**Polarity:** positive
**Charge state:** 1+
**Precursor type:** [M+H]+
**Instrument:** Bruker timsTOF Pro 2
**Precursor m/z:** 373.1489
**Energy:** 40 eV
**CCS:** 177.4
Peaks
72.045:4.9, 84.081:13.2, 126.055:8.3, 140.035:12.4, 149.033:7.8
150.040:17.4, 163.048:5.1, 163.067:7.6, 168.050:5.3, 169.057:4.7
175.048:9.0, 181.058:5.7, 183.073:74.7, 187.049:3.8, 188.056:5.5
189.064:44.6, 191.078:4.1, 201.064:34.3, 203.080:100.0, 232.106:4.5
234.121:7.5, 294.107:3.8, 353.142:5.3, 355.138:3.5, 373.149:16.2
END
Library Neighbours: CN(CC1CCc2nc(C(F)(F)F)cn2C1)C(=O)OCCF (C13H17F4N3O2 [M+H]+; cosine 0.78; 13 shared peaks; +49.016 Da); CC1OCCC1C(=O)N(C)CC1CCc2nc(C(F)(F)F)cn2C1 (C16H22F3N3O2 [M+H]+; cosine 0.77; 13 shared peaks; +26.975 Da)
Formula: C16H19F3N4O3
Fragments: 203.080 C9H10F3N2+, 201.064 C9H8F3N2+, 189.064 C8H8F3N2+
Rdbe: 8
Smiles: COCc1cc(C(=O)N(C)CC2CCc3nc(C(F)(F)F)cn3C2)no1
